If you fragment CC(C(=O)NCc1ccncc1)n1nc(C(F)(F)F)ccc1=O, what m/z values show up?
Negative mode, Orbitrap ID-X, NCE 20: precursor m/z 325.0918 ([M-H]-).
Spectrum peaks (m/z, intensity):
41.998:2[CNO-] 121.040:8 149.009:29 151.031:2 191.043:100
